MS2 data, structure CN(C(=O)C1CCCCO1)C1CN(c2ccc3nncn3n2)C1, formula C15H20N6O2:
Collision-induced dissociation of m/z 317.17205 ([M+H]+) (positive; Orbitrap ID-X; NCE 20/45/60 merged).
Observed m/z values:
* 57.06958 Th, 5.2 [C4H9+]
* 67.05387 Th, 6.2 [C5H7+]
* 85.06445 Th, 26.7 [C5H9O+]
* 121.05057 Th, 9.6 [C5H5N4+]
* 148.06156 Th, 42.3 [C6H6N5+]
* 174.07752 Th, 13.7 [C8H8N5+]
* 176.09310 Th, 6.5 [C8H10N5+]
* 317.17236 Th, 100.0 [C15H21N6O2+]
